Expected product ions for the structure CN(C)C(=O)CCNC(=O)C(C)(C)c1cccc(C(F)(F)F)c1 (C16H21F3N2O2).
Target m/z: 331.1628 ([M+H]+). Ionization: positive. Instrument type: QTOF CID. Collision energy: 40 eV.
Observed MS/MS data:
- 187.0737|100
- 159.0426|32
- 100.0759|5
Ion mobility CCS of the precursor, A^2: 175.1
